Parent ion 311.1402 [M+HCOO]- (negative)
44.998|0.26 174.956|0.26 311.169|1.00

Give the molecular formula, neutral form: C17H18N2O. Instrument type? Orbitrap ID-X. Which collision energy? 20% (normalized).
